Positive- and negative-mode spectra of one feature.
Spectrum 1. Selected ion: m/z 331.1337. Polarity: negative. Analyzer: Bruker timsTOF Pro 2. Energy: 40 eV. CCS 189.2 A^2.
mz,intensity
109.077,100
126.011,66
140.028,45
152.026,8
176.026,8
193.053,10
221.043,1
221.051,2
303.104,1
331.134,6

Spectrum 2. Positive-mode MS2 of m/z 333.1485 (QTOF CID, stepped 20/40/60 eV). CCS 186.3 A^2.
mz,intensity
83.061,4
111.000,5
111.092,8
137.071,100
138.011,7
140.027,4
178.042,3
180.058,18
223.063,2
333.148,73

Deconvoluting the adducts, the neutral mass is 332.1410 from 331.1337 as [M-H]-, 332.1412 from 333.1485 as [M+H]+.
Question: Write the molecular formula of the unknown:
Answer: C17H21ClN4O
Question: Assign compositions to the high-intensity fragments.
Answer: from the [M+H]+ precursor, 180.058 C10H11ClN+; 138.011 C7H5ClN+; 137.071 C7H9N2O+; 111.092 C6H11N2+; 111.000 C6H4Cl+
Question: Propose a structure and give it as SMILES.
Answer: CCc1cc(C(=O)NC2CCN(c3ccc(Cl)cc3)C2)n(C)n1
